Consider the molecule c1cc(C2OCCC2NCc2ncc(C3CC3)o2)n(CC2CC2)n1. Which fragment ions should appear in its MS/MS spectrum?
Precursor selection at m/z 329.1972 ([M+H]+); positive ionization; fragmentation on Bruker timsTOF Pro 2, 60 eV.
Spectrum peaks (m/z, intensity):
```
65.039,483
67.054,1000
69.034,216
77.039,125
80.049,275
81.045,859
82.041,165
82.065,198
94.065,227
95.061,249
107.061,335
109.076,163
110.060,133
119.060,238
121.077,120
122.061,441
122.070,114
134.072,211
136.088,154
146.072,131
```
Ion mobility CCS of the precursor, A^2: 180.2
